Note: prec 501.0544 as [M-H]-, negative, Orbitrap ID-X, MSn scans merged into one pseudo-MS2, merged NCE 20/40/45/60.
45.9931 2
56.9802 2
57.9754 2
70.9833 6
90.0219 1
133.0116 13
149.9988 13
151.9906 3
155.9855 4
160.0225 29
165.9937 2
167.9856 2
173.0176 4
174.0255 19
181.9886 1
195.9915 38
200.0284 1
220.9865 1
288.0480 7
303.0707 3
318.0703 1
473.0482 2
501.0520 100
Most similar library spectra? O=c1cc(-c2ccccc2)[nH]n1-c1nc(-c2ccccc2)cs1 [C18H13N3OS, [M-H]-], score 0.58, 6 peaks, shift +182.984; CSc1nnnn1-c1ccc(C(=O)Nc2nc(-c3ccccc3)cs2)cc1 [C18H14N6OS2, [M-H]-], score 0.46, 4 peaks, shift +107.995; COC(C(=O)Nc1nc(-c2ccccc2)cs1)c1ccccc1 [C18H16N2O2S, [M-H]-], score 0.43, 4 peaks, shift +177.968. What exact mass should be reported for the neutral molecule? 502.0615. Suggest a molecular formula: C24H15ClN6O3S. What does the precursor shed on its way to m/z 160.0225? C15H8ClN5O3. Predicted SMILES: c1(-c2csc(-n3[nH]c(-c4ccccc4)c(N=Nc4ccc(Cl)c([N+](=O)[O-])c4)c3=O)n2)ccccc1.
